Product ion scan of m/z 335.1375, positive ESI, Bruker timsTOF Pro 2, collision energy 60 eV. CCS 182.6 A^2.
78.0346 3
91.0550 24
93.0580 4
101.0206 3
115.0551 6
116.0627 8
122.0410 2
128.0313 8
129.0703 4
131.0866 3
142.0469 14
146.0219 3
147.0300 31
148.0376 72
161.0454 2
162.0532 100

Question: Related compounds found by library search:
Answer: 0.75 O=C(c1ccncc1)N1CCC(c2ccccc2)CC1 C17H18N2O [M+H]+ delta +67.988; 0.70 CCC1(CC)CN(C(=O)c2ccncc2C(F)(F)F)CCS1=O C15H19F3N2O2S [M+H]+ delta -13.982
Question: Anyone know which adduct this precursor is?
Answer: [M+H]+
Question: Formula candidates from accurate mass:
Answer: C15H27ClN2S2 (-0.6 ppm), C18H17F3N2O (+2.8 ppm), C15H24ClFN2OS (+6.1 ppm), C13H24ClN4O2P (-6.9 ppm), C17H19FN2O4 (-8.0 ppm); 61 CHNOPSFCl formulas within 10 ppm
Question: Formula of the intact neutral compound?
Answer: C18H17F3N2O
Question: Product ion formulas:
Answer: 148.0376 C6H5F3N+, 147.0300 C6H4F3N+, 129.0703 C10H9+
Question: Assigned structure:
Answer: CN(C(=O)c1ccncc1C(F)(F)F)C1CC(c2ccccc2)C1
Question: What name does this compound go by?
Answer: N-methyl-N-(3-phenylcyclobutyl)-3-(trifluoromethyl)pyridine-4-carboxamide
